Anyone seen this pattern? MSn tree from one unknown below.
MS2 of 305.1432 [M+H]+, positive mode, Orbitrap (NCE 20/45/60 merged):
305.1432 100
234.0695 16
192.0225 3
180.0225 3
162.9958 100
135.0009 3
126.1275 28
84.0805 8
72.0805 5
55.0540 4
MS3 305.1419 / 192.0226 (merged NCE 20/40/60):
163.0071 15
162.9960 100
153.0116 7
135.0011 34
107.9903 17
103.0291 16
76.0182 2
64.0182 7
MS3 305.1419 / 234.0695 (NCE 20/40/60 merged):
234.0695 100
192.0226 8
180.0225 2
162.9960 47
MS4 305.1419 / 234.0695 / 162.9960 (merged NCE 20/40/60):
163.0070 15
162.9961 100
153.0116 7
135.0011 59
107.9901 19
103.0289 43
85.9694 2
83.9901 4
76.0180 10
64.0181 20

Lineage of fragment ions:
C15H21N4OS+, minus C7H15N gives C8H6N3OS+
C15H21N4OS+, minus C4H9N gives C11H12N3OS+, minus C4H9N gives C7H3N2OS+
FORMULA	C15H20N4OS
SMILES	C(CCCNC(=O)c1ccc2nsnc2c1)N1CCCC1
